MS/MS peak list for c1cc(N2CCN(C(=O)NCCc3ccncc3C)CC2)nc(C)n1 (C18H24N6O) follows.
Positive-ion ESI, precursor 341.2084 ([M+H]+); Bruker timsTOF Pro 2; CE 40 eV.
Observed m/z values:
| m/z | rel. int. |
|---|---|
| 118.0635 | 83 |
| 119.0856 | 107 |
| 120.0808 | 999 |
| 136.0891 | 201 |
| 161.0723 | 45 |
| 162.1032 | 155 |
| 163.0971 | 75 |
| 163.1109 | 52 |
| 179.1320 | 296 |
| 188.1090 | 24 |
| 205.1075 | 54 |
| 222.1356 | 104 |
Ion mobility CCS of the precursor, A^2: 172.5
